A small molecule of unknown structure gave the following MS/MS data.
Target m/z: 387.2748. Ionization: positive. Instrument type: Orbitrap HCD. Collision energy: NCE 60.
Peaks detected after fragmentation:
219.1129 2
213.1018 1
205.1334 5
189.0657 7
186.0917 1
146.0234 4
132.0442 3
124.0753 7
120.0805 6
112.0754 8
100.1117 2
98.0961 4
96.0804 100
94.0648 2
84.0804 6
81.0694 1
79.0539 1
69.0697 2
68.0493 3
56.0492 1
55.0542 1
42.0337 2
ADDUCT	[M+H]+
NEUTRAL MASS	386.2682
FORMULA	C22H34N4O2
GROUPS	amide, tertiary amine, benzene ring, piperidine, pyrrolidine
SMILES	C(C)N(CC)C(=O)c1cccc(NC(=O)CN2CCCC(N3CCCC3)C2)c1
